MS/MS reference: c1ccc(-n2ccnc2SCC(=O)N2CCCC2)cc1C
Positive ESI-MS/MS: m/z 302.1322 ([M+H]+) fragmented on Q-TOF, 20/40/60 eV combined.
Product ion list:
abundant: 231.0594 144.0817
less abundant: 189.0489 302.1327 203.0645 117.0691 130.0658 131.0732 170.0843
low abundance: 115.0547 169.0770 143.0734
Ion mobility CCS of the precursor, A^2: 173.4
